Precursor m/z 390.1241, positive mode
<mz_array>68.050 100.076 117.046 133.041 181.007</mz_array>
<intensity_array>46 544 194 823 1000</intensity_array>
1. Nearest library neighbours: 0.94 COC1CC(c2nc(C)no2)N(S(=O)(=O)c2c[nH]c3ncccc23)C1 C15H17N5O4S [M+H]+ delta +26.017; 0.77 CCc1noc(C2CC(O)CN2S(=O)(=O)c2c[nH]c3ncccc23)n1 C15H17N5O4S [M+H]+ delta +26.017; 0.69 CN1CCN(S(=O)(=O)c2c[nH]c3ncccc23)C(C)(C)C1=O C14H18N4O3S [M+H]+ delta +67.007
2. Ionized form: [M+H]+
3. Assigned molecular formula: C17H19N5O4S
4. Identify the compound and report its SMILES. O=S(=O)(c1c[nH]c2ncccc12)N1CC(OC)CC1c1nc(C2CC2)no1
5. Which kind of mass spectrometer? Bruker timsTOF Pro 2
6. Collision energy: 40 eV
7. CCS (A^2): 187.8
